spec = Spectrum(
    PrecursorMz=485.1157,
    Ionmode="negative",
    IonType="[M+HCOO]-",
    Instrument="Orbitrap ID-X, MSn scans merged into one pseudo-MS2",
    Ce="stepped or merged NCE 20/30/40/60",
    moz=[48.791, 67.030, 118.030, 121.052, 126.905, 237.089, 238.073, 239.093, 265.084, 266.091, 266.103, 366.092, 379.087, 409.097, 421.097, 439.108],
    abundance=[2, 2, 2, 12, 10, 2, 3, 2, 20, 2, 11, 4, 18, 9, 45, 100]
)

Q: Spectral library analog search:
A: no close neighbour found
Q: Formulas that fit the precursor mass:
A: C18H19ClF2N6O3 (-0.1 ppm), C22H22ClN4O2P (+1.4 ppm), C21H18ClFN6O2 (+2.5 ppm), C12H23F3N4O8S (-3.1 ppm), C11H24ClF3N8OS2 (+4.5 ppm); 148 CHNOPSFCl formulas within 5 ppm
Q: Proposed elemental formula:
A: C21H18ClFN6O2
Q: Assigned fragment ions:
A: 439.108 C21H17ClFN6O2-, 421.097 C21H15ClFN6O-, 409.097 C20H15ClFN6O-
Q: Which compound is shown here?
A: Ravoxertinib
Q: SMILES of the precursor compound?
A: Cn1nccc1Nc1nccc(-c2ccn(C(CO)c3ccc(Cl)c(F)c3)c(=O)c2)n1
